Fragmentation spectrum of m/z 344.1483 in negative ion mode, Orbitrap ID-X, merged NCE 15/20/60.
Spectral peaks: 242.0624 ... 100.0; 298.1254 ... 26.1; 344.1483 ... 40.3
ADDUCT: [M+Cl]-
FORMULA: C14H23N5O3
SMILES: COCc1cn(C2CCN(C(=O)NC3CCOCC3)C2)nn1
